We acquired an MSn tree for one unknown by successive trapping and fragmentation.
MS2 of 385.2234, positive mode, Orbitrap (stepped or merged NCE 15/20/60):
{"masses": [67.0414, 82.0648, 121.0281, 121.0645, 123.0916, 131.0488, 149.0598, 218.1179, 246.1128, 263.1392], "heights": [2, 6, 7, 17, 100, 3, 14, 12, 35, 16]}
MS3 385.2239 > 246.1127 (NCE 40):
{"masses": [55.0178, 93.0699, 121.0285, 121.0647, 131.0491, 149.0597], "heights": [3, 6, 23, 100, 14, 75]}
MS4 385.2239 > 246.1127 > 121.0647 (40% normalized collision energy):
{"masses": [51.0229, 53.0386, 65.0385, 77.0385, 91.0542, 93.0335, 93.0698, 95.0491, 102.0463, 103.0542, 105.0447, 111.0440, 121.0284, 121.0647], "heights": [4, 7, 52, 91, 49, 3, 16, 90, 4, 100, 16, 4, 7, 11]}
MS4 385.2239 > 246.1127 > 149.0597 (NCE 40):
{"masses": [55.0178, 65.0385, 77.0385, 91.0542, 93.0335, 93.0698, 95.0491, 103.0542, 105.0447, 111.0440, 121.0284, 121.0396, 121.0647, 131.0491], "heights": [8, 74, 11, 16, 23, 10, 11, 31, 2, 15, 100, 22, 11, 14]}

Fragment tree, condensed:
C21H29N4O3+ -(C7H13N3)-> C14H16NO3+ -(C6H7NO2)-> C8H9O+
C21H29N4O3+ -(C7H13N3)-> C14H16NO3+ -(C5H7NO)-> C9H9O2+
1. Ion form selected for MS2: [M+H]+
2. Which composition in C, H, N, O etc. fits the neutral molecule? C21H28N4O3
3. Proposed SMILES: Cc1nn(C)cc1C(C)NC(=O)C1CCCN1C(=O)c1ccccc1OCC
4. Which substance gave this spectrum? N-[1-(1,3-dimethyl-1H-pyrazol-4-yl)ethyl]-1-(2-ethoxybenzoyl)pyrrolidine-2-carboxamide
